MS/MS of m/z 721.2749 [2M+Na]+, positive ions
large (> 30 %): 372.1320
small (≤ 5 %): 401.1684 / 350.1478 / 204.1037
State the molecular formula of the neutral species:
C20H19N3O3
Annotated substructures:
amide; methoxy; benzene ring; pyridine
Proposed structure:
COc1cccc2c1CCCCN2C(=O)c1cc(-c2cccnc2)on1
Instrument:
Bruker timsTOF Pro 2
Which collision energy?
40 eV
CCS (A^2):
273.9
